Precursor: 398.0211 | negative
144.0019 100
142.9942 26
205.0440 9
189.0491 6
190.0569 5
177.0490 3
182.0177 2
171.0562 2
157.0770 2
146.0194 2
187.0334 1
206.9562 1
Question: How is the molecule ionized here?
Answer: [M-H]-
Question: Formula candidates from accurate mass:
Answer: C18H19Cl2NOS2 (-0.3 ppm), C16H15ClFN3O2S2 (+1.4 ppm), C11H7ClF5N7O2 (+3.5 ppm); 109 CHNOPSFCl formulas within 5 ppm
Question: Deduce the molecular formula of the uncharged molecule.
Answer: C16H15ClFN3O2S2
Question: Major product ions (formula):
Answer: 190.0569 C10H10N2S-; 189.0491 C10H9N2S-; 144.0019 C6H4ClFN-
Question: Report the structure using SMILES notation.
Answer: Cc1cc(-c2c(C)sc(C)c2S(=O)(=O)Nc2ccc(F)c(Cl)c2)n[nH]1
Question: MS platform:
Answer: Orbitrap ID-X
Question: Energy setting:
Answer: 60% (normalized)
